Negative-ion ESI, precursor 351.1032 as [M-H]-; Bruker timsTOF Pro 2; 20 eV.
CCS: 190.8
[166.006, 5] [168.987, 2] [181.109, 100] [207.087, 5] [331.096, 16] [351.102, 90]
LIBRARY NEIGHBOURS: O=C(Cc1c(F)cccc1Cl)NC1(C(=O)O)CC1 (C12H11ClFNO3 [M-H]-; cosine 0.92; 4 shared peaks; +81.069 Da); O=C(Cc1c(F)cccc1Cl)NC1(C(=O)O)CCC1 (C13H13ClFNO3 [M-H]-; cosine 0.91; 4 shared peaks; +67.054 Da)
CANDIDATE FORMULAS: C16H18ClFN4O2 (+0.7 ppm), C14H25O6PS (-1.3 ppm), C14H14F6N4 (-5.1 ppm); 98 CHNOPSFCl formulas within 10 ppm
FORMULA: C16H18ClFN4O2
FRAGMENTS: 331.096 C16H16ClN4O2-; 207.087 C9H11N4O2-; 181.109 C8H13N4O-; 166.006 C8H5ClNO-
SMILES: Cc1nnc(C2OCCC2CNC(=O)Cc2cccc(Cl)c2F)[nH]1
NAME: 2-(3-chloro-2-fluorophenyl)-N-{[(2S,3S)-2-(5-methyl-4H-1,2,4-triazol-3-yl)oxolan-3-yl]methyl}acetamide
